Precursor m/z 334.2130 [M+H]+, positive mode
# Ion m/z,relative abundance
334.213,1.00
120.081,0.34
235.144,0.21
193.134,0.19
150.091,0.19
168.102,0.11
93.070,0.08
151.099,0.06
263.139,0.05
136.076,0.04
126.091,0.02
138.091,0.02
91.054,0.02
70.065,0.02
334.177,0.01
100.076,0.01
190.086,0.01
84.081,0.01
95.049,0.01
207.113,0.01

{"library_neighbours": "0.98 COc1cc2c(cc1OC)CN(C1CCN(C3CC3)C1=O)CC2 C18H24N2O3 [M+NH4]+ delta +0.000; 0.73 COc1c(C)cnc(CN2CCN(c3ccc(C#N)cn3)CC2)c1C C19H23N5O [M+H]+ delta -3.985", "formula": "C18H27N3O3", "fragments": "263.139 C14H19N2O3+, 235.144 C13H19N2O2+, 193.134 C11H17N2O+, 168.102 C9H14NO2+, 151.099 C9H13NO+, 150.091 C9H12NO+, 136.076 C8H10NO+, 120.081 C8H10N+", "groups": "amide; methoxy; tertiary amine; pyridine; morpholine; pyrrolidine", "smiles": "C(=O)(C1CN(Cc2ncc(C)c(OC)c2C)CCO1)N1CCCC1", "instrument": "Orbitrap ID-X", "collision_energy": "merged NCE 20/45/60"}
